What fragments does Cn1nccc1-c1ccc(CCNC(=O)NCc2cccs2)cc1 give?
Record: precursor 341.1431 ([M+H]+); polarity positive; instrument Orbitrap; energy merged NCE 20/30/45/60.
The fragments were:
# strong (above 30% of base peak)
341.1429	228.1132	98.0962
# medium (5-30%)
172.0995	185.1074	97.0105	202.1339	144.0807	157.0759	158.0963
# weak (below 5%)
143.0729	56.0492	117.0697
